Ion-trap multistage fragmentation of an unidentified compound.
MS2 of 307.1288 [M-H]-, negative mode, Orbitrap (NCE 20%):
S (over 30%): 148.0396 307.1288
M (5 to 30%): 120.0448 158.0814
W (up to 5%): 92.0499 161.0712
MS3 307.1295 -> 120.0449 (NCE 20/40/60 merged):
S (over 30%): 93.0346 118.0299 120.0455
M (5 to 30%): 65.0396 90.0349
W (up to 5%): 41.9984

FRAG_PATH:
C15H19N2O5- -(C8H13NO4)-> C7H6NO-
- What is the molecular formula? C15H20N2O5
- SMILES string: o1c(=O)n(CC(=O)NCC(C)(O)CCOC)c2ccccc12
